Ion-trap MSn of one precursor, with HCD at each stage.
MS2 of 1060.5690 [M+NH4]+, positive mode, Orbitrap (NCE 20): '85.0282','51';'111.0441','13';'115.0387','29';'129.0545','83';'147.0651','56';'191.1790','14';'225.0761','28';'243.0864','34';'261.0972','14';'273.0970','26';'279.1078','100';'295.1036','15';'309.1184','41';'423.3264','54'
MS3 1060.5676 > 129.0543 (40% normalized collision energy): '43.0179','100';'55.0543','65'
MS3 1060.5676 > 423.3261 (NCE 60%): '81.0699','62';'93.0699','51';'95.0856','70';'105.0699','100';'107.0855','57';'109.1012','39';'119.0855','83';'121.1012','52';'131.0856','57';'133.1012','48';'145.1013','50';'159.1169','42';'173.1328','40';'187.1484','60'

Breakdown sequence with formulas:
C52H86NO21+ -(C46H77NO18)-> C6H9O3+
formula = C52H82O21
smiles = C=C1CCC2(C(=O)OC3OC(CO)C(O)C(O)C3O)CCC3(C)C(=CCC4C5(C)CCC(OC6OC(CO)C(OC7OC(C)C(O)C(O)C7O)C(OC7OCC(O)C(O)C7O)C6O)C(C)(C)C5CCC43C)C2C1
reported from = Euptelea polyandra
